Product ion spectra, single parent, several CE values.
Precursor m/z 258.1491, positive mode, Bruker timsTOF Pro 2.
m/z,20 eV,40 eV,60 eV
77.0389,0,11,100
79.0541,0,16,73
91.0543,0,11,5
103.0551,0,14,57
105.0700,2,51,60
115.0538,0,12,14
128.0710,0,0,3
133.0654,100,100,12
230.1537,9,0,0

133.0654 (C9H9O+) is most intense at low collision energy but is overtaken by 77.0389 (C6H5+) at high collision energy.
{"adduct": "[M+H-NH3]+", "formula": "C16H22N2O2", "smiles": "CCc1ccccc1C(=O)NC1(C(N)=O)CCCCC1"}
